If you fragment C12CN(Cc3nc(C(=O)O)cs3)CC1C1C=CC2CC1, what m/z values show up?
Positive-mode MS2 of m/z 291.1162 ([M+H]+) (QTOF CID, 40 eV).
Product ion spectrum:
- s (30-100%): 162.129 [C11H16N+]
- m (5-30%): 119.086 [C9H11+]
- w (0-5%): 91.055 [C7H7+]
